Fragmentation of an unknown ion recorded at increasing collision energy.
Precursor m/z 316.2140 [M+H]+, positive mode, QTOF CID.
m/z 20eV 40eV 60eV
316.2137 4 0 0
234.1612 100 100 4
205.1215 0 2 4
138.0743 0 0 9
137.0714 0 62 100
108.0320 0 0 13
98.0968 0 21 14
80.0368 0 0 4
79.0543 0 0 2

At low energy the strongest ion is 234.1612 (C13H20N3O+), but at high energy 137.0714 (C7H9N2O+) outgrows it.
Question: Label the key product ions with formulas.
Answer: 234.1612 C13H20N3O+; 137.0714 C7H9N2O+; 98.0968 C6H12N+
Question: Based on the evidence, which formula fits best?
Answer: C17H25N5O
Question: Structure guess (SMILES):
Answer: C(C1CCCCN1C(=O)c1cc(CCC)n[nH]1)n1cc(C)cn1
